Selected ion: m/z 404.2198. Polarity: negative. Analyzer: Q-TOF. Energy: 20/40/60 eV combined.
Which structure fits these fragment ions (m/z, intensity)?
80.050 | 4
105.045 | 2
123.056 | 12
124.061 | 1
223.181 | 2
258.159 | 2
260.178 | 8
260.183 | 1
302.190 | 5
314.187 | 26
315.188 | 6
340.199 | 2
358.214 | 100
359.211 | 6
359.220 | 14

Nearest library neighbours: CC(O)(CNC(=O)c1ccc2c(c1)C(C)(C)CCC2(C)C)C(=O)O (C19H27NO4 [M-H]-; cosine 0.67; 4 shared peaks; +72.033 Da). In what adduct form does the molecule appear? [M+HCOO]-. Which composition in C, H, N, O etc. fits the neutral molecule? C20H29N3O3. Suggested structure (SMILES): Cc1cc[nH]c1C(=O)N1CCC2(CC1)CC(C)N(C(=O)C1CC(O)C1)C2.
